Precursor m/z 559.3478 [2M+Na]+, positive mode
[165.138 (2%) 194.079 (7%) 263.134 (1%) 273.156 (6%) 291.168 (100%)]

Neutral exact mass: 268.1787
State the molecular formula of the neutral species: C14H24N2O3
Write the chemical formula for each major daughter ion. 291.168 C14H24N2NaO3+; 194.079 C8H13NNaO3+
From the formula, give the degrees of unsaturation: 4
Predicted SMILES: CN(CC1(O)CCC1)C(=O)CCCNC(=O)C1CC1
MS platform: Bruker timsTOF Pro 2
CE: 60 eV
CCS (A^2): 227.6
